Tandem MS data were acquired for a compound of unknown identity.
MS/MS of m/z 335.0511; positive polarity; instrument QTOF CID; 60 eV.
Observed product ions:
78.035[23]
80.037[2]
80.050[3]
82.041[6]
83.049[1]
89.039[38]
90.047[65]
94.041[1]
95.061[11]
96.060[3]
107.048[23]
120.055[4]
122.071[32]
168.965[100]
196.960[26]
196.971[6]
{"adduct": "[M+H]+", "neutral_mass": "334.0429", "formula": "C14H15BrN4O", "rdbe": "9", "smiles": "Cc1ccc(C(=O)NC2(c3nnc[nH]3)CCC2)cc1Br"}
